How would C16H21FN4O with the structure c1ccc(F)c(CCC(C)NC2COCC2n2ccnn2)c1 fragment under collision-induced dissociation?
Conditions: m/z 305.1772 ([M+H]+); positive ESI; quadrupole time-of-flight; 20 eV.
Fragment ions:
major:
127.087; 305.178
moderate:
126.079; 155.093; 109.045; 86.061; 277.172
minor:
236.145; 84.045
CCS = 164.4
